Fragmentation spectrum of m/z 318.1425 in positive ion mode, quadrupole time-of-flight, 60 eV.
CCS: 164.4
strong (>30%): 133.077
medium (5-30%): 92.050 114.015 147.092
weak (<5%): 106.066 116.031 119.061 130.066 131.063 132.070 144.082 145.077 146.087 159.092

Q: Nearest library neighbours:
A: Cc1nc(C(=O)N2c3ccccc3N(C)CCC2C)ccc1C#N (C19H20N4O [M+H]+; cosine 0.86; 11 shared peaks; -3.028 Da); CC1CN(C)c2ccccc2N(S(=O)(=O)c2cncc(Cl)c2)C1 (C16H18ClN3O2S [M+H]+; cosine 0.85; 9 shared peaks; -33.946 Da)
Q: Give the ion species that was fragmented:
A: [M+H]+
Q: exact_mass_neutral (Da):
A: 317.1340
Q: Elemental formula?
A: C17H17F2N3O
Q: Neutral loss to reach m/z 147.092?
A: C8H7F2NO
Q: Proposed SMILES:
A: Fc1cnc(C(=O)N2CC(C)CN(C)c3ccccc32)c(F)c1
